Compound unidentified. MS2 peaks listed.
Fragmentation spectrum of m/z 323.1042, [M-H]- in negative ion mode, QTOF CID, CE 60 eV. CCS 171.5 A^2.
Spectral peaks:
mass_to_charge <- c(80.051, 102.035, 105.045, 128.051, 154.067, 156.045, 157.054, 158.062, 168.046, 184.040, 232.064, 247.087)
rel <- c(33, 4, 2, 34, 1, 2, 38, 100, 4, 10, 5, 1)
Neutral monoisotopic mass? 324.1110. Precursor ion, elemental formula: C18H15N2O4-. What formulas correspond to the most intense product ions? 184.040 C11H6NO2-; 168.046 C11H6NO-; 158.062 C10H8NO-; 157.054 C10H7NO-; 128.051 C9H6N-; 80.051 C5H6N-. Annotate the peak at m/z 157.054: C10H7NO-. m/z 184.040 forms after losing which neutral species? C7H9NO2. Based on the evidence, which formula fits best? C18H16N2O4. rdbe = 12. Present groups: carboxylic acid; amide; benzene ring. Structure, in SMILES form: Cc1c[nH]cc1C(=O)Nc1ccc(OCC(=O)O)c2ccccc12.
